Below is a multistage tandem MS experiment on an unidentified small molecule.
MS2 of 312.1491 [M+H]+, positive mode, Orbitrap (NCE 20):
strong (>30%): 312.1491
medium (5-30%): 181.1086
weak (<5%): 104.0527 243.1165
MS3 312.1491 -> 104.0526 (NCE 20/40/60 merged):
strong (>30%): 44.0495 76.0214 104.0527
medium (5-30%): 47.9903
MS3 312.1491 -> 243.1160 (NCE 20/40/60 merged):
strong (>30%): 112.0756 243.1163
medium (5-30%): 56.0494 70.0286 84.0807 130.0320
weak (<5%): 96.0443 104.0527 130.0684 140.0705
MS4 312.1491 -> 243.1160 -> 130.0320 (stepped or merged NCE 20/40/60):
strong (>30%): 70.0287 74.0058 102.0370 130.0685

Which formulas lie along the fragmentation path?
C13H22N5O2S+ -(C9H12N4O2)-> C4H10NS+
C13H22N5O2S+ -(C2H3N3)-> C11H19N2O2S+ -(C6H11NO)-> C5H8NOS+
Molecular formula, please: C13H21N5O2S. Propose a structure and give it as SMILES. O=C(C1CN(CCn2nccn2)CCO1)N1CCSCC1.
